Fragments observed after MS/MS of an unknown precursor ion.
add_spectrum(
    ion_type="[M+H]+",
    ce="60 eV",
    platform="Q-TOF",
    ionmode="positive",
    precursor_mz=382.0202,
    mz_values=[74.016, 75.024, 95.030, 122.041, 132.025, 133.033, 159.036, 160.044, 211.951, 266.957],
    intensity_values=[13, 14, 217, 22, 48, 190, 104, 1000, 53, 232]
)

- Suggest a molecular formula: C15H13BrFN3O3
- Give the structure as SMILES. O=C(O)CN(C(=O)c1nn(-c2ccc(F)cc2)cc1Br)C1CC1
